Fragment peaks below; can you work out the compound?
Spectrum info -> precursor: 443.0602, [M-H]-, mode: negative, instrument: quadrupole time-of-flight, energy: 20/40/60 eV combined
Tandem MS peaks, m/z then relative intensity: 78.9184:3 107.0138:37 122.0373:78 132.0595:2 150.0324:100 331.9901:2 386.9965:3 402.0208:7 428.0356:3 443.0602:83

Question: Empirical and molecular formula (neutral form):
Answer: C21H21BrN2O4
Question: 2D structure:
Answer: C=CCOc1ccc(C(=O)N2CCNC(=O)C2c2ccc(Br)cc2)cc1OC
